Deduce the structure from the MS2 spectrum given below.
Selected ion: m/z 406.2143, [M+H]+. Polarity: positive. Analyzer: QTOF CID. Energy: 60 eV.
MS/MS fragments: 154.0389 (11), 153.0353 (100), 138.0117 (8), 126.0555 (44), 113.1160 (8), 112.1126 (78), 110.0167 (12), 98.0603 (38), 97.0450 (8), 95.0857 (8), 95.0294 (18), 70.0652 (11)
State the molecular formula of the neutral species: C21H28FN3O4. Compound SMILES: c1(OC)ccc(F)cc1C(=O)NC1CN(C(=O)CC2CCNC2=O)CC(C)(C)C1.
